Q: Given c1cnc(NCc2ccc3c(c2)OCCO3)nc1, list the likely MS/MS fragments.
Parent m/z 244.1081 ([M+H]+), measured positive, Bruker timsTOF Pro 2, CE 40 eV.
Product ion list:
Major, over 30% | 108.056 [C5H6N3+]; 149.060 [C9H9O2+]
Moderate, 5 to 30% | 77.038 [C6H5+]; 91.054 [C7H7+]; 93.070 [C7H9+]; 105.034 [C7H5O+]; 121.065 [C8H9O+]; 123.045 [C7H7O2+]; 131.050 [C9H7O+]
Minor, up to 5% | 79.029 [C4H3N2+]; 81.045 [C4H5N2+]; 103.055 [C8H7+]
CCS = 151.7
